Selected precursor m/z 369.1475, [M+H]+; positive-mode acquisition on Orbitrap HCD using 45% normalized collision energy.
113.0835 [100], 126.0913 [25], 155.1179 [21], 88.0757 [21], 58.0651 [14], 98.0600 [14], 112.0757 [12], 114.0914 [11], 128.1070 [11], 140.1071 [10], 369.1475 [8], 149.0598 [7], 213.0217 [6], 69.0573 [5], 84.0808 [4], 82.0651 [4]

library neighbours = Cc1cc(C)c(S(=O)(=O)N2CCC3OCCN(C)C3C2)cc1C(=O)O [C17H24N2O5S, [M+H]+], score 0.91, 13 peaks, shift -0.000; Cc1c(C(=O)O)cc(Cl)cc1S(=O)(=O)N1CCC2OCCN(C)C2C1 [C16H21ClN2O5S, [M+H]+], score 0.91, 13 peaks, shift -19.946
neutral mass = 368.1406
formula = C17H24N2O5S
smiles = Cc1cc(S(=O)(=O)N2CCC3OCCN(C)C3C2)cc(C(=O)O)c1C
name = 2,3-dimethyl-5-({4-methyl-octahydro-2H-pyrido[4,3-b][1,4]oxazin-6-yl}sulfonyl)benzoic acid
